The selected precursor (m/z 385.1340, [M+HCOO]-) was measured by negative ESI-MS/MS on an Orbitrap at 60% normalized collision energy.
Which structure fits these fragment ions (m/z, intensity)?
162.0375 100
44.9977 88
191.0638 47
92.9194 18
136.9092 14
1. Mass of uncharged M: 340.1358
2. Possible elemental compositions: C18H20N4OS (0.0 ppm), C12H19F3N4O4 (-0.1 ppm), C19H26Cl2O (-0.8 ppm), C17H24O5S (+4.0 ppm), C9H21ClN8O4 (-4.8 ppm); 30 CHNOPSFCl formulas within 5 ppm
3. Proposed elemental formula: C18H20N4OS
4. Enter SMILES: Cc1ccc(C)c2sc(N(C)CC(=O)NCc3cccnc3)nc12
